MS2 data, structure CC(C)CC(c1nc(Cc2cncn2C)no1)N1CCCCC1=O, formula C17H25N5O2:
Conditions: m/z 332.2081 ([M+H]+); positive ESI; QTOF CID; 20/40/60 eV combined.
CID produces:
84.0808; 13 <C5H10N+> | 95.0607; 45 <C5H7N2+> | 98.0968; 5 <C6H12N+> | 100.0761; 6 <C5H10NO+> | 112.0762; 14 <C6H10NO+> | 122.0717; 27 <C6H8N3+> | 126.0918; 3 <C7H12NO+> | 138.1282; 5 <C9H16N+> | 168.1386; 12 <C10H18NO+> | 332.2089; 100 <C17H26N5O2+>
Collision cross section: 185.1
